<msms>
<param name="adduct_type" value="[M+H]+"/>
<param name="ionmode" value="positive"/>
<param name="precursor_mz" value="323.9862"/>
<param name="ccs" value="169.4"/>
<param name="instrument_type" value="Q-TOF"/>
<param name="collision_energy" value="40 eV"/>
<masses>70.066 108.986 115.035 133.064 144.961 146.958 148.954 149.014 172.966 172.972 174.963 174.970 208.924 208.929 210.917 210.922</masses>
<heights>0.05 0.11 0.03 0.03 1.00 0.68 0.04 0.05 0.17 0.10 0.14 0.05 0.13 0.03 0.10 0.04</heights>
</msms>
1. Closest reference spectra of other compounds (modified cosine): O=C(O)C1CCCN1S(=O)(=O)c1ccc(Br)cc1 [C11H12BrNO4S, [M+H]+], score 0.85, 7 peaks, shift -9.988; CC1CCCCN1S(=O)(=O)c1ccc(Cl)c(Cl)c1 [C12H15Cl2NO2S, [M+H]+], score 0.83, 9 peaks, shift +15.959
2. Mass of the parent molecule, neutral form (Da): 322.9786
3. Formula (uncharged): C11H11Cl2NO4S
4. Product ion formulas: 208.924 C6H3Cl2O2S+; 144.961 C6H3Cl2+; 70.066 C4H8N+
5. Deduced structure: Clc1c(Cl)cccc1S(=O)(=O)N(CC=C)CC(=O)O
